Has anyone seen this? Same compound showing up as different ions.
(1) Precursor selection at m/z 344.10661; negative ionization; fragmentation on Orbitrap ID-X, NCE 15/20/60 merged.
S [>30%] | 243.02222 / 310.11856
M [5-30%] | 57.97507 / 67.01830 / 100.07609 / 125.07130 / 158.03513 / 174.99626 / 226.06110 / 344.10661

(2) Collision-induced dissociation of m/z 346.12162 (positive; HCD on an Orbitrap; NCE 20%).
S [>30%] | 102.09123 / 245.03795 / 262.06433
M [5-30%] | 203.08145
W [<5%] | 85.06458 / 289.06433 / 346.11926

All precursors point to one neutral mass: 345.1139 from 344.10661 as [M-H]-, 345.1143 from 346.12162 as [M+H]+.
Proposed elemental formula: C17H19N3O3S
Label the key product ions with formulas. from the [M+H]+ precursor, 262.06433 C12H12N3O2S+, 245.03795 C12H9N2O2S+, 203.08145 C11H11N2O2+, 102.09123 C5H12NO+
Which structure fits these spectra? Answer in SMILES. CCCCC(=O)NC(=S)Nc1cccc(NC(=O)c2ccco2)c1
Name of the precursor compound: N-(3-{[(pentanoylamino)carbothioyl]amino}phenyl)-2-furamide
